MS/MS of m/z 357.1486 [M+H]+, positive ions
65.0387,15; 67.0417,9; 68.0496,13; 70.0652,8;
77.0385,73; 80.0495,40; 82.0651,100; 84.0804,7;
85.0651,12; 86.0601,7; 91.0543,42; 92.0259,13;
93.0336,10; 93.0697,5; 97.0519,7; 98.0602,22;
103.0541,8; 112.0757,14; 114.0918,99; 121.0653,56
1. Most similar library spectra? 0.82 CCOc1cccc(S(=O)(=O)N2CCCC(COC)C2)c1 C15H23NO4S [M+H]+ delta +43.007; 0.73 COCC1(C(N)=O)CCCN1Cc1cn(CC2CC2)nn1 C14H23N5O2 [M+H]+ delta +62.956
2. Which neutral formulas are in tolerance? C16H24N2O5S (+2.1 ppm), C13H22F6O4 (-2.5 ppm), C10H25N6O4PS (+4.9 ppm), C14H21ClF4N4 (+6.3 ppm), C16H21FN2O6 (+8.3 ppm); 78 CHNOPSFCl formulas within 10 ppm
3. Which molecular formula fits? C16H24N2O5S
4. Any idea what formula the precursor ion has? C16H25N2O5S+
5. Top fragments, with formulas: 114.0918 C6H12NO+, 82.0651 C5H8N+, 77.0385 C6H5+
6. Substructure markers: 77.0385 = phenyl
7. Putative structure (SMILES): CCOc1cccc(S(=O)(=O)N2CCCC2(COC)C(=O)NC)c1
8. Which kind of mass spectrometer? Bruker timsTOF Pro 2
9. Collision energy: 60 eV
10. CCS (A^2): 180.6
